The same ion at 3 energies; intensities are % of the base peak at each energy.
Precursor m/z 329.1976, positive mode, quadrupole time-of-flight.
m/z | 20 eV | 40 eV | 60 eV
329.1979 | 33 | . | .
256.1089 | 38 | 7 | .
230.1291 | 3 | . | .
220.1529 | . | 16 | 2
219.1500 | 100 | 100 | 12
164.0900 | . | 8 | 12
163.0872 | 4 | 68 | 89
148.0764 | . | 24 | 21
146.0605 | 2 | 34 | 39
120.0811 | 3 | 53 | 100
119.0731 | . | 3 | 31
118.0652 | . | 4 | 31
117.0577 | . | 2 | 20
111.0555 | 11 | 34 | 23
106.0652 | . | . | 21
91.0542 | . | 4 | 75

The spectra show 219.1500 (C13H19N2O+) as the strongest signal at low energy, with 120.0811 (C8H10N+) taking its place at high energy.
What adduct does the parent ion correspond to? [M+H]+. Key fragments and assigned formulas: 256.1089 C14H14N3O2+; 219.1500 C13H19N2O+; 163.0872 C9H11N2O+; 148.0764 C9H10NO+; 146.0605 C9H8NO+; 120.0811 C8H10N+; 119.0731 C8H9N+; 118.0652 C8H8N+. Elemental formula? C18H24N4O2. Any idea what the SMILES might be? CCC(C)NC(=O)c1ccc(NCc2nnc(C3CC3)o2)c(C)c1.
